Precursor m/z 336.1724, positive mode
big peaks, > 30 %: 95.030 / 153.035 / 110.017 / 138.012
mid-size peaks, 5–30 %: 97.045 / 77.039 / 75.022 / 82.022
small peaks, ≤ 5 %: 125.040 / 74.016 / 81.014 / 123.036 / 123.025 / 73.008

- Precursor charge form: [M+H]+
- Which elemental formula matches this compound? C17H22FN3O3
- Which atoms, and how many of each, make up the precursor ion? C17H23FN3O3+
- Diagnostic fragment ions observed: 77.039 = phenyl
- Best-matching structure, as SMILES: COc1ccc(F)cc1C(=O)N1CCC2C(C1)NC(=O)N2C(C)C
- MS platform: Bruker timsTOF Pro 2
- Collision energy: 60 eV
- CCS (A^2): 168.9
